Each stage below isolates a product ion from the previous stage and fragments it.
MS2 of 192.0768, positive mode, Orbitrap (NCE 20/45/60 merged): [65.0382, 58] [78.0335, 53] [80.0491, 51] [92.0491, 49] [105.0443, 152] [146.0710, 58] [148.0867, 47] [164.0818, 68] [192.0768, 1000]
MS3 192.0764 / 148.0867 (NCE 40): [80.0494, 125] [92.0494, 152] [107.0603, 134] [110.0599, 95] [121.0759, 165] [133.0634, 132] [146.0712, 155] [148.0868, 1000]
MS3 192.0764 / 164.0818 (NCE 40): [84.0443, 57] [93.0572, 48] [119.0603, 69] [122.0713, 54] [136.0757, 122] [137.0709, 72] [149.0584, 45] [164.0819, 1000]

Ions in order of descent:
C9H10N3O2+, minus CO2 gives C8H10N3+
C9H10N3O2+, minus CO gives C8H10N3O+
Adduct	[M+H]+
Formula	C9H9N3O2
Smiles	Cc1cc(C(=O)O)c2cnn(C)c2n1
